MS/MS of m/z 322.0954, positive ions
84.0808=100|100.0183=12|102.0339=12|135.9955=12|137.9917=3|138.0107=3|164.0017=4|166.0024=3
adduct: [M+H]+
candidate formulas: C15H16ClN3O3 (+0.3 ppm), C13H21ClNO4P (-4.8 ppm), C9H18ClF2N3O5 (-6.8 ppm); 64 CHNOPSFCl formulas within 10 ppm
formula: C15H16ClN3O3
smiles: N#Cc1ccc(OCC(=O)NC2CCCCNC2=O)c(Cl)c1
instrument: Bruker timsTOF Pro 2
collision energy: 60 eV
ccs: 177.0
